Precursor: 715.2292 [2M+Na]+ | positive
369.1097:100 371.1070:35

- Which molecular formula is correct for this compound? C17H19ClN4O2
- Formula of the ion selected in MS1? C34H38Cl2N8NaO4+
- Instrument: Bruker timsTOF Pro 2
- Collision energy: 40 eV
- CCS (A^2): 253.3
